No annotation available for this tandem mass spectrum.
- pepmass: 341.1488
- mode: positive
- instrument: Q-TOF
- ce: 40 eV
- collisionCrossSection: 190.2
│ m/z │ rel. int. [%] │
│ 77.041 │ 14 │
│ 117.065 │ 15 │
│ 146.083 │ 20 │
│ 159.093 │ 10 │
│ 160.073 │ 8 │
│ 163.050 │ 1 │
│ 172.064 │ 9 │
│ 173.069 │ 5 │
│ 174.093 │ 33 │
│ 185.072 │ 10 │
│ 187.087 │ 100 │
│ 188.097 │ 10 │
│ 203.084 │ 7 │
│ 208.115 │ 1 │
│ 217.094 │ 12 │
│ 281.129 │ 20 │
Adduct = [M+H]+
Neutral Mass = 340.1423
Fragments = 281.129 C17H17N2O2+, 187.087 C11H11N2O+, 174.093 C11H12NO+
Formula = C19H20N2O4
Rdbe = 11
Smiles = COCN1C(=O)CCc2cc(NC(=O)COc3ccccc3)ccc21
